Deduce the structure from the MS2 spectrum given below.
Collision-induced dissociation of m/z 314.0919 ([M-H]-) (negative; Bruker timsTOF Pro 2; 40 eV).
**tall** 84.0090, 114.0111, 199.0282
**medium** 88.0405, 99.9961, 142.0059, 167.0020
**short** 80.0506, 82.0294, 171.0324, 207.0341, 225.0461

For [M-H]- the neutral molecule weighs 314.0919 + 1.0073 = 315.0992.
For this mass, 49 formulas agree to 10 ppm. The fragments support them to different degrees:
C13H18ClN3O4 +1.9 ppm, 100%
C12H18N3O5P +2.4 ppm, 99%
C9H11F2N9O2 -3.8 ppm, 100%
C19H13N3O2 -5.1 ppm, 100%
C10H15FN7O2P -5.4 ppm, 100%
Fragment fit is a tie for C13H18ClN3O4 and C19H13N3O2. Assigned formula C13H18ClN3O4 (+1.9 ppm, RDBE 6).
Product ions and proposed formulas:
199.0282 C8H8ClN2O2-, loss of C5H9NO2
167.0020 C7H4ClN2O-, loss of C6H13NO3
142.0059 C6H5ClNO-, loss of C7H12N2O3
114.0111 C5H5ClN-, loss of C8H12N2O4
99.9961 C4H3ClN-, loss of C9H14N2O4
88.0405 C3H6NO2-, loss of C10H11ClN2O2
84.0090 C3H2NO2-, loss of C10H15ClN2O2
Fragment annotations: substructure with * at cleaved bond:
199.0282 *C(O)CN(*)C(=O)c1cc(Cl)cn1C
142.0059 *C(=O)c1cc(Cl)cn1C
114.0111 *c1cc(Cl)cn1C
99.9961 *c1cc(Cl)cn1*
The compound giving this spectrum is 2-{[(4R)-1-(4-chloro-1-methyl-1H-pyrrole-2-carbonyl)-4-hydroxypyrrolidin-3-yl](methyl)amino}acetic acid, C13H18ClN3O4, SMILES CN(CC(=O)O)C1CN(C(=O)c2cc(Cl)cn2C)CC1O.
